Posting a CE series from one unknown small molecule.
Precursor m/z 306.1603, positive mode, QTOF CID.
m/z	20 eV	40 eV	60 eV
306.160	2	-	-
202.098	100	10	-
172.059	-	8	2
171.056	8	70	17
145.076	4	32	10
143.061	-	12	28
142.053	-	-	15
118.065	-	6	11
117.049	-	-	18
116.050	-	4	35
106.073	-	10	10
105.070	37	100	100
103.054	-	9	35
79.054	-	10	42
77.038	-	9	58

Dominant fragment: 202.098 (C11H12N3O+) at low energy, 105.070 (C8H9+) at high energy.
Adduct	[M+H]+
Formula	C19H19N3O
Smiles	CC(c1ccccc1)N(C)C(=O)c1ccc(-n2cccn2)cc1
